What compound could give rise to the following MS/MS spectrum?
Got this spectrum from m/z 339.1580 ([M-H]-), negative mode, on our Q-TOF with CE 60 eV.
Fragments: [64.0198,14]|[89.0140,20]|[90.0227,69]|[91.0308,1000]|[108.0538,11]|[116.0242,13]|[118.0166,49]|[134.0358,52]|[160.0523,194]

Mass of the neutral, [M-H]- basis: 339.1580 + 1.0073 = 340.1653 Da
49 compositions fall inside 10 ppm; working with C17H20N6O2 (+1.5 ppm; RDBE 11).
Peak-by-peak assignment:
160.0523 C8H6N3O-, loss of C9H13N3O
134.0358 C6H4N3O-, loss of C11H15N3O
91.0308 C5H3N2-, loss of C12H16N4O2
90.0227 C5H2N2-, loss of C12H17N4O2
Which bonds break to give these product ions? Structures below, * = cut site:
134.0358 *NC(=O)c1cc(C#N)c[nH]1
91.0308 *c1cc(C#N)c[nH]1
90.0227 *c1cc(C#N)c[nH]1
Spectrum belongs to 4-cyano-N-[1-(4-ethyl-3-oxo-3,4-dihydropyrazin-2-yl)piperidin-4-yl]-1H-pyrrole-2-carboxamide (C17H20N6O2); structure given as CCn1ccnc(N2CCC(NC(=O)c3cc(C#N)c[nH]3)CC2)c1=O.
